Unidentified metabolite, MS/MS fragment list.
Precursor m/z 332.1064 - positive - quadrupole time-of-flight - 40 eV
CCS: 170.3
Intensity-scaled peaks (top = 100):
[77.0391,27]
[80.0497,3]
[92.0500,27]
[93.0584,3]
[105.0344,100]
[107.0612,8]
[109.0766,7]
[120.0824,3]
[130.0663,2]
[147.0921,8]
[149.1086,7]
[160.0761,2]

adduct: [M+H]+
precursor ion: C16H18N3O3S+
fragments: 105.0344 C7H5O+, 92.0500 C6H6N+, 77.0391 C6H5+
formula: C16H17N3O3S
rdbe: 10
smiles: O=C(c1ccccc1)N1CC(S(=O)(=O)NCc2ccccn2)C1
